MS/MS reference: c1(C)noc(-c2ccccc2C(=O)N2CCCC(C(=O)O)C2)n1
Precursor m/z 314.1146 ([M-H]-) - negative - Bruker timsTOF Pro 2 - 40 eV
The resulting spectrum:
│ mz │ Relative intensity │ annotation │
│ 102.035 │ 5 │ C7H4N- │
│ 117.047 │ 11 │ C7H5N2- │
│ 118.029 │ 33 │ C7H4NO- │
│ 141.045 │ 16 │ C9H5N2- │
│ 146.024 │ 5 │  │
│ 159.057 │ 100 │ C9H7N2O- │
│ 161.034 │ 4 │  │
│ 270.124 │ 4 │ C15H16N3O2- │
CCS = 176.8
